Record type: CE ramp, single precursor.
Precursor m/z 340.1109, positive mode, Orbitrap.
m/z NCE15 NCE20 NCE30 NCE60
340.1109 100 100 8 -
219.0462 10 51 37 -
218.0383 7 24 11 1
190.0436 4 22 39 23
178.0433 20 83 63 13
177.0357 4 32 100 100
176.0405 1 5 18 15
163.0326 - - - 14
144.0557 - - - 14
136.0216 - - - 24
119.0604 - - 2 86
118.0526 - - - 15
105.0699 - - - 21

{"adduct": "[M+H]+", "formula": "C18H17N3O2S", "smiles": "Cc1ccc(OCC(=O)Nc2ncc(-c3ccccn3)s2)c(C)c1"}
